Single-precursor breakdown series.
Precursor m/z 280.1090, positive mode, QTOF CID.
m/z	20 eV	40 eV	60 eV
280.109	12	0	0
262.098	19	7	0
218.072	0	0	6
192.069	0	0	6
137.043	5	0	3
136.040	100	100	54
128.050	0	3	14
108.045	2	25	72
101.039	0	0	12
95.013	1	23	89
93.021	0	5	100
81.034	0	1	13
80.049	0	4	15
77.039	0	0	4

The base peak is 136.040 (C7H6NO2+) when the collision energy is low and 93.021 (C5H3NO+) when it is high.
Question: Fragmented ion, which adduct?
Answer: [M+H]+
Question: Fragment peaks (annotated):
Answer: 262.098 C16H12N3O+; 136.040 C7H6NO2+; 128.050 C9H6N+; 108.045 C6H6NO+; 93.021 C5H3NO+; 80.049 C5H6N+
Question: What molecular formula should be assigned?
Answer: C16H13N3O2
Question: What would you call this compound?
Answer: 6-methoxy-N-(quinolin-8-yl)pyridine-3-carboxamide
Question: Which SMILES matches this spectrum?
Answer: COc1ccc(C(=O)Nc2cccc3cccnc23)cn1
